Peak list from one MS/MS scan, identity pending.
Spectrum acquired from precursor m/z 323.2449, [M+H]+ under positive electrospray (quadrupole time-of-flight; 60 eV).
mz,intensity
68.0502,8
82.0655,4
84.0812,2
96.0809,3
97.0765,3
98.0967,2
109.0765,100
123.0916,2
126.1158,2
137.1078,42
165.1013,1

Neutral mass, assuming [M+H]+: 323.2449 - 1.0073 = 322.2376 Da.
Only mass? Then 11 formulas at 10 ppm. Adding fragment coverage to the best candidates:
C17H30N4O2 +2.3 ppm, 99%
C10H27FN10O +7.1 ppm, 15%
C12H28F2N8 -8.9 ppm, 15%
Top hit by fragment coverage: C17H30N4O2 [+2.3 ppm, RDBE 5]
Going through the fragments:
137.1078 C8H13N2+, loss of C9H18N2O2
109.0765 C6H9N2+, loss of C11H22N2O2
97.0765 C5H9N2+, loss of C12H22N2O2
82.0655 C5H8N+, loss of C12H23N3O2
68.0502 C4H6N+, loss of C13H25N3O2
Here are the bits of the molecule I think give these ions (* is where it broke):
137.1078 *Cc1c(C)nn(CC)c1C
97.0765 *N1CCN(*)C(C)C1
Answer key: 2-(1-ethyl-3,5-dimethyl-1H-pyrazol-4-yl)-1-[4-(2-hydroxypropyl)-2-methylpiperazin-1-yl]ethan-1-one (C17H30N4O2); SMILES CCn1nc(C)c(CC(=O)N2CCN(CC(C)O)CC2C)c1C
